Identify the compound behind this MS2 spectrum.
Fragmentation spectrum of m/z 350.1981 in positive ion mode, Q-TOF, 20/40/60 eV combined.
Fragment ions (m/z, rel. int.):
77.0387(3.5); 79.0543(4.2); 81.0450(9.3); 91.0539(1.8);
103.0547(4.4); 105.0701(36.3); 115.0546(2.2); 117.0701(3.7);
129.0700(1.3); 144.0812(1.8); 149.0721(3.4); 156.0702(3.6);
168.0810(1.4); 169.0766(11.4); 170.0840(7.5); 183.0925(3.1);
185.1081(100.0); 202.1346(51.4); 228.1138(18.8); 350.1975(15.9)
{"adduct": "[M+H]+", "formula": "C20H23N5O", "smiles": "CC(NC(=O)NCc1nccn1CCc1ccccc1)c1ccncc1"}
